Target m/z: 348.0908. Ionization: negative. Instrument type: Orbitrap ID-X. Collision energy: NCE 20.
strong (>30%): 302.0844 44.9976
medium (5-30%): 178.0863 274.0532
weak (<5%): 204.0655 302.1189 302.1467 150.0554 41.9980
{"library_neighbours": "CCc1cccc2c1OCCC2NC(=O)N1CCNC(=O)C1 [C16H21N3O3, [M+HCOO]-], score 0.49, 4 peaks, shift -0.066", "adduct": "[M+HCOO]-", "formula": "C16H17NO3S", "smiles": "O=C(Cc1cccs1)NCC1(O)CCOc2ccccc21"}
